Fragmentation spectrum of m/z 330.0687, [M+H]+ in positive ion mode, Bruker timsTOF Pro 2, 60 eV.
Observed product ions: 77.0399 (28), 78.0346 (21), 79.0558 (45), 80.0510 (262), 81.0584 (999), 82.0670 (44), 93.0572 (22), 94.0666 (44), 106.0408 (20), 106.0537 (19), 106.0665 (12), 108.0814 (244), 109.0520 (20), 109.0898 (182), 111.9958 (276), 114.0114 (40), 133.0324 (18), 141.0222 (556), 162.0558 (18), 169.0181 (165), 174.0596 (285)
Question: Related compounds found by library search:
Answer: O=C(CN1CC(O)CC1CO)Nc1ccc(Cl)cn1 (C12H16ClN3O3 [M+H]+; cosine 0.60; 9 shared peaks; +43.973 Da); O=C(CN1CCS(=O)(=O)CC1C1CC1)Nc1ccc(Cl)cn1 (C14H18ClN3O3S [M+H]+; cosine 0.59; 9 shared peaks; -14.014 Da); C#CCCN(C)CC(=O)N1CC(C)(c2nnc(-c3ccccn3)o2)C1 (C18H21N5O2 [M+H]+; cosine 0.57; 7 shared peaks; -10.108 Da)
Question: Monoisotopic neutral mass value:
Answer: 329.0601
Question: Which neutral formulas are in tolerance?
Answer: C13H13ClF5NO (+2.6 ppm), C13H16ClN3O3S (+4.1 ppm), C11H12FN5O4S (+6.1 ppm), C14H6F3N7 (-6.9 ppm), C24H8FN (-8.1 ppm); 85 CHNOPSFCl formulas within 10 ppm
Question: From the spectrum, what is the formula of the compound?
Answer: C13H16ClN3O3S
Question: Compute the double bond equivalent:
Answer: 7
Question: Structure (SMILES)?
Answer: O=C(CN1CC2CCS(=O)(=O)C2C1)Nc1ccc(Cl)cn1
Question: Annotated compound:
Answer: rac-2-[(3aR,6aR)-1,1-dioxo-hexahydro-2H-1lambda6-thieno[2,3-c]pyrrol-5-yl]-N-(5-chloropyridin-2-yl)acetamide
